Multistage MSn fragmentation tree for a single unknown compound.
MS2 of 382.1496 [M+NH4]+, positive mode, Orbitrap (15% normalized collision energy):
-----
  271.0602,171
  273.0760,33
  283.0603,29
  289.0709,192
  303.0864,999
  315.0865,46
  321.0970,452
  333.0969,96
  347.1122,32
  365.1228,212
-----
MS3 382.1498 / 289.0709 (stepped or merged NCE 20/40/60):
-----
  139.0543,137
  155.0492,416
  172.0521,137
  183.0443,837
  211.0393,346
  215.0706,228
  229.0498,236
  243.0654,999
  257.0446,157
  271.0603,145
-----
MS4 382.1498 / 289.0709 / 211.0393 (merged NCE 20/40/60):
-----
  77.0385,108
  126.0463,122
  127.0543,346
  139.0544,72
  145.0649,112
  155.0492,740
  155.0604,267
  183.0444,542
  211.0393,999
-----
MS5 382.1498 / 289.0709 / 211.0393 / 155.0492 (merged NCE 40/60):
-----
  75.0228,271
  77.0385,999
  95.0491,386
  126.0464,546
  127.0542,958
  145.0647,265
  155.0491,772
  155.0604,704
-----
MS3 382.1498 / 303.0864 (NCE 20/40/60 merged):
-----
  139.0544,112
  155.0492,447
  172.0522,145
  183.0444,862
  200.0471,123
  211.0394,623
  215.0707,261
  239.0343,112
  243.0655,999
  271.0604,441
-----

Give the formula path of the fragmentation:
C18H24NO8+, minus C3H11NO2 gives C15H13O6+, minus C2H6O3 gives C13H7O3+, minus C2O2 gives C11H7O+
C18H24NO8+, minus C2H9NO2 gives C16H15O6+
FORMULA	C18H20O8
SMILES	COC(=O)CC1CC2(C(=O)c3c(O)cccc3C2(O)C(=O)OC)C(C)O1
